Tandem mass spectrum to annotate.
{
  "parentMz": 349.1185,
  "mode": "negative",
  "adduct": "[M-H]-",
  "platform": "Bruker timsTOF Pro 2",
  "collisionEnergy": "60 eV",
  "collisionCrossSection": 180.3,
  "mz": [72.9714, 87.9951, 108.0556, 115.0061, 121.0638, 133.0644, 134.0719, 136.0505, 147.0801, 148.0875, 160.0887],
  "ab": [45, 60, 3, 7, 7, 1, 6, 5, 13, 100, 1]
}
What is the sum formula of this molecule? C15H19ClN6O2
Structural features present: amide; pyrazole; aryl chloride
Tentative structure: Cn1ncc(Cl)c1C(=O)NCC1CCC(c2nc(C3CC3)n[nH]2)O1
